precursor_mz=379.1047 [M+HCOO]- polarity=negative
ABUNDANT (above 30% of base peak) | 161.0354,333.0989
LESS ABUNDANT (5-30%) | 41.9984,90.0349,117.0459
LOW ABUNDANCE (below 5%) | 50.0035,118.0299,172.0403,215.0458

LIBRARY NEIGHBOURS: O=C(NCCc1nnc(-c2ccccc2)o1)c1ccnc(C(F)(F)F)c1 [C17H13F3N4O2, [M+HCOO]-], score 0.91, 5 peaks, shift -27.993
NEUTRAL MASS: 334.1066
CANDIDATE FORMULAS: C18H14N4O3 (-0.3 ppm), C11H14N10OS (-2.3 ppm), C13H17F3N4OS (-3.1 ppm), C11H11FN10O2 (+4.3 ppm); 39 CHNOPSFCl formulas within 5 ppm
FORMULA: C18H14N4O3
DIAGNOSTIC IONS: 41.9984 = cyanate
SMILES: CC(NC(=O)Nc1ccc2c(c1)C(=O)NC2=O)c1ccc(C#N)cc1
INSTRUMENT: Orbitrap ID-X, MSn scans merged into one pseudo-MS2
COLLISION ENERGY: merged NCE 15/20/40/60
